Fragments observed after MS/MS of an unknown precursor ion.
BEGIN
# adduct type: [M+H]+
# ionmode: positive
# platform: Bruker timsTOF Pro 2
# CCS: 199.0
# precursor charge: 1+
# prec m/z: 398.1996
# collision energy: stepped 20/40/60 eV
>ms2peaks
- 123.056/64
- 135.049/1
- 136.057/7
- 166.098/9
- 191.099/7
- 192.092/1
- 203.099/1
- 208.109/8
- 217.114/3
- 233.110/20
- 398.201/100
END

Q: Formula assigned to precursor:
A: C21H25FN5O2+
Q: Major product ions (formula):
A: 233.110 C13H14FN2O+, 208.109 C10H14N3O2+, 191.099 C11H12FN2+
Q: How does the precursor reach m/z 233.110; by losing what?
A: C8H11N3O
Q: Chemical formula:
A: C21H24FN5O2
Q: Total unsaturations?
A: 12
Q: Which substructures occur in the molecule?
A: amide; benzene ring; morpholine; pyrazole; aryl fluoride
Q: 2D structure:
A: Cc1cc(C(=O)N2CCOCC2c2c(C)nn(-c3ccccc3F)c2C)n(C)n1
Q: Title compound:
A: 4-(1,3-dimethyl-1H-pyrazole-5-carbonyl)-3-[1-(2-fluorophenyl)-3,5-dimethyl-1H-pyrazol-4-yl]morpholine
